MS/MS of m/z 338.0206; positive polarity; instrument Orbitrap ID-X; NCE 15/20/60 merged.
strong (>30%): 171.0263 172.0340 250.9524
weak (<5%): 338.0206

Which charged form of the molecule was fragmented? [M+H]+. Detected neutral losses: C4H9NO (morpholine) to 250.9524. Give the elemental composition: C15H16BrNOS. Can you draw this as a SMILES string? Brc1cc(-c2ccccc2)c(CN2CCOCC2)s1. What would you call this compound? 4-[(5-bromo-3-phenyl-2-thienyl)methyl]morpholine.
